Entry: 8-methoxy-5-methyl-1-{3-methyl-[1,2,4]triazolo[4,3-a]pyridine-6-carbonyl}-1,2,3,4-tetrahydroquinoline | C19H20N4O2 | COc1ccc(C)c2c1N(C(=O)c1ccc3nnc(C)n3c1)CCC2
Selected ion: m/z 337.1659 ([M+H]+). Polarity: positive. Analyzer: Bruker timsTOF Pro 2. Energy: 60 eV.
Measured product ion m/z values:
ProductMz: 117.0703, 132.0558, 133.0639, 144.0811, 146.0612, 160.0764, 161.0839, 162.0916
Relative intensity: 17, 32, 100, 18, 22, 20, 17, 33
